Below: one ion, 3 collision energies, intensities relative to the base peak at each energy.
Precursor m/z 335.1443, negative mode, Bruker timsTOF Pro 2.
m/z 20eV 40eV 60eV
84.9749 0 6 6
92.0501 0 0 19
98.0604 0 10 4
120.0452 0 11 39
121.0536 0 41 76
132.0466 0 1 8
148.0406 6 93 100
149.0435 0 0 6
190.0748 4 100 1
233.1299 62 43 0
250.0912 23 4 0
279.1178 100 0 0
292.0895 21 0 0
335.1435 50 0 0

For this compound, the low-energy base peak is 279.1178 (C14H19N2O2S-) and the high-energy base peak is 148.0406 (C8H6NO2-).
1. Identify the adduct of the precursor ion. [M-H]-
2. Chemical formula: C17H24N2O3S
3. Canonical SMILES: CCC(=O)N1CSCC1C(=O)Nc1ccc(OC(C)C)cc1C
